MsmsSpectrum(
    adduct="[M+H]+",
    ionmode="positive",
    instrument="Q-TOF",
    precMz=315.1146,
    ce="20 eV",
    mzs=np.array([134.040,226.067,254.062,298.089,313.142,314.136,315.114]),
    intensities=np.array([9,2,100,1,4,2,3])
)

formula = C17H15FN2O3
precursor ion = C17H16FN2O3+
groups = amide; alcohol; nitrile; benzene ring; aryl fluoride
smiles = N#Cc1cc(F)ccc1COc1ccc(C(=O)NCCO)cc1
